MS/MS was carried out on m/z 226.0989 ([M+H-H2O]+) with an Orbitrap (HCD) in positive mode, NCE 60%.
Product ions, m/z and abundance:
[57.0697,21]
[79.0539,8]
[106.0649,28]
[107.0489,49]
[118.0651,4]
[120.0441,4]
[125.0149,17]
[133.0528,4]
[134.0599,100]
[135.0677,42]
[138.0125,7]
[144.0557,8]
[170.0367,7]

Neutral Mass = 243.1026
Precursor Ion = C12H17ClNO+
Fragments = 170.0367 C8H9ClNO+; 135.0677 C8H9NO+; 134.0599 C8H8NO+; 125.0149 C7H6Cl+; 107.0489 C7H7O+; 106.0649 C7H8N+; 79.0539 C6H7+; 57.0697 C4H9+
Diagnostic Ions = 125.0149 = chlorobenzyl, 57.0697 = butyl cation
Formula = C12H18ClNO2
Smiles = CC(C)(C)NCC(O)c1ccc(O)cc1Cl
Name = Hoku-81
